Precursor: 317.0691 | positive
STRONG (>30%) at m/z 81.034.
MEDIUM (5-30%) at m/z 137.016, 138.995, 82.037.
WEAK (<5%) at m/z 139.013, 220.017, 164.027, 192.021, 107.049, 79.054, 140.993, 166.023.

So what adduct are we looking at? [M+H]+. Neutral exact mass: 316.0615. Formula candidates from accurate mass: C16H13ClN2O3 (+1.1 ppm), C15H10F2N4S (+7.6 ppm), C9H18ClN2O6P (+8.6 ppm), C11H19ClF2N2S2 (-8.9 ppm); 76 CHNOPSFCl formulas within 10 ppm. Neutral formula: C16H13ClN2O3. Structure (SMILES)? O=C(Cc1coc(-c2ccc(Cl)cc2)n1)NCc1ccoc1. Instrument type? Bruker timsTOF Pro 2. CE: 40 eV. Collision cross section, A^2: 176.3.
